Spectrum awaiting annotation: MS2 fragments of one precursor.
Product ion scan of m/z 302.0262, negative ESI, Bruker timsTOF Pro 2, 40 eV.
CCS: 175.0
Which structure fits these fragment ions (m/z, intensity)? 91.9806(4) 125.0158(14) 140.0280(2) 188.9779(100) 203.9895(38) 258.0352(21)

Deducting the [M-H]- adduct from the precursor gives 302.0262 + 1.0073 = 303.0335 Da.
Tolerance 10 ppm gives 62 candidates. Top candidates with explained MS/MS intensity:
C7H11F2N3O6S -0.6 ppm, 100%
C9H8F2N5O3P +0.6 ppm, 100%
C12H14ClNO4S +0.9 ppm, 100%
C11H14NO5PS +1.5 ppm, 100%
C10H10FN3O5S +3.2 ppm, 100%
Both C12H14ClNO4S and C7H11F2N3O6S account for the product ions equally. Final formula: C12H14ClNO4S (+0.9 ppm, RDBE 6).
Product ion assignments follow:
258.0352 C11H13ClNO2S-, loss of carbon dioxide (CO2)
203.9895 C7H7ClNO2S-, loss of C5H6O2
188.9779 C7H6ClO2S-, loss of C5H7NO2
125.0158 C7H6Cl-, loss of C5H7NO4S
91.9806 CH2NO2S-, loss of C11H11ClO2
Bond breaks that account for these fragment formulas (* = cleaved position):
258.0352 *C1CCN(S(=O)(=O)c2cccc(Cl)c2C)C1
203.9895 *N(*)S(=O)(=O)c1cccc(Cl)c1C
188.9779 *S(=O)(=O)c1cccc(Cl)c1C
125.0158 *c1cccc(Cl)c1C
Structure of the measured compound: 1-(3-chloro-2-methylbenzenesulfonyl)pyrrolidine-3-carboxylic acid, C12H14ClNO4S, Cc1c(Cl)cccc1S(=O)(=O)N1CCC(C(=O)O)C1.
